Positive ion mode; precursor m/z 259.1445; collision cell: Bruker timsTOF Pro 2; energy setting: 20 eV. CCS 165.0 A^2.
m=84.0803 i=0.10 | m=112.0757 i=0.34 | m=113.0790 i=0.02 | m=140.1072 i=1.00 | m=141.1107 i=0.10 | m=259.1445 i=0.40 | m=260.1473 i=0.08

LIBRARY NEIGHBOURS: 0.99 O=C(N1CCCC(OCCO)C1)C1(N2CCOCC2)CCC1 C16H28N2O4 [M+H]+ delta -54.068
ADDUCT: [M+H]+
NEUTRAL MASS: 258.1368
FORMULA: C15H18N2O2
PRECURSOR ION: C15H19N2O2+
DIAGNOSTIC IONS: 84.0803 = tetrahydropyridinium (piperidine type)
GROUPS: lactam; nitrile; benzene ring
NAME: 3-[3-(2-oxopiperidin-1-yl)propoxy]benzonitrile
SMILES: N#Cc1cccc(OCCCN2CCCCC2=O)c1
